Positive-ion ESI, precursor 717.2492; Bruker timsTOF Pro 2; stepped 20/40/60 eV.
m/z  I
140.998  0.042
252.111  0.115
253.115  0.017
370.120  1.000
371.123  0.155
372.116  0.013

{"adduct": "[2M+Na]+", "neutral_mass": "347.1304", "formula": "C17H21N3O3S", "fragments": "252.111 C13H15N3NaO+, 140.998 C4H6NaO2S+", "groups": "amide; sulfone; benzene ring; pyrazole", "smiles": "Cc1cccc(CCC(=O)Nc2ccnn2C2CCS(=O)(=O)C2)c1", "name": "N-[1-(1,1-dioxo-1lambda6-thiolan-3-yl)-1H-pyrazol-5-yl]-3-(3-methylphenyl)propanamide"}
